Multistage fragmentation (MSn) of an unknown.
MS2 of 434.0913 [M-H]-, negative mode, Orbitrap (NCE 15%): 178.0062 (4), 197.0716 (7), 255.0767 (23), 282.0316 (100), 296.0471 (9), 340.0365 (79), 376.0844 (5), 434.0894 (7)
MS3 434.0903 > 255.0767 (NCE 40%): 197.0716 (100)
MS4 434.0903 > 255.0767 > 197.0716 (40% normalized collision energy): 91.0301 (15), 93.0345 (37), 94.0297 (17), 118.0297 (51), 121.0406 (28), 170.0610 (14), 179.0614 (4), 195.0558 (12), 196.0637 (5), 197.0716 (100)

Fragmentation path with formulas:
C23H17ClN3O4- -(C9H6ClNO)-> C14H11N2O3- -(C2H2O2)-> C12H9N2O-
Formula	C23H18ClN3O4
Smiles	O=C(O)COc1ccccc1C(Nc1ccccn1)c1cc(Cl)c2cccnc2c1O
Name	Mcl1-IN-1
